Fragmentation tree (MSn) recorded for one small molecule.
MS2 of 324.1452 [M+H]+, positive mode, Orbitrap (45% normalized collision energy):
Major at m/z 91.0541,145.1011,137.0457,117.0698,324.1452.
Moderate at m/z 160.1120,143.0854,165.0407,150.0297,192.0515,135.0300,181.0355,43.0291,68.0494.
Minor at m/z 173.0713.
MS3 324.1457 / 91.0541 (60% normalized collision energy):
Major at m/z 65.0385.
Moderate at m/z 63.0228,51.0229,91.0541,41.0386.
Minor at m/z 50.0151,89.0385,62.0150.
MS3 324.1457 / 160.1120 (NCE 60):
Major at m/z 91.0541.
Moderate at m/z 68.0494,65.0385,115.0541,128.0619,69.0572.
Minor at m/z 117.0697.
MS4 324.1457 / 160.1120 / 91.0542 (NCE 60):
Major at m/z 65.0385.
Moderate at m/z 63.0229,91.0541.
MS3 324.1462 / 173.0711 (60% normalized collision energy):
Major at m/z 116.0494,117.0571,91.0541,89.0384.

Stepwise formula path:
C17H18N5O2+, minus C10H11N5O2 gives C7H7+
C17H18N5O2+, minus C6H4N4O2 gives C11H14N+, minus C4H7N gives C7H7+
Based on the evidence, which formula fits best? C17H17N5O2. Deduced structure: O=C(c1cc(=O)n2[nH]cnc2n1)N1CCC(Cc2ccccc2)C1.
